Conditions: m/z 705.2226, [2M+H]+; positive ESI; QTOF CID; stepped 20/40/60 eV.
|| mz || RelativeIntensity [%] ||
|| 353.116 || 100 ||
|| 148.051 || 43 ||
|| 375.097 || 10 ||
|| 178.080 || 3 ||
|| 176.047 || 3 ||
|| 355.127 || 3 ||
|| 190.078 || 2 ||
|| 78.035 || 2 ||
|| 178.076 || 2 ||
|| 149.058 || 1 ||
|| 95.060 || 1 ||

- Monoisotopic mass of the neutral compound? 352.1084
- Neutral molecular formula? C17H13FN6O2
- What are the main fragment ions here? 353.116 C17H14FN6O2+, 148.051 C7H6N3O+
- Note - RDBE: 14
- Elucidated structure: O=C(Cn1nc2ccccn2c1=O)Nc1ccc(-n2cccn2)c(F)c1
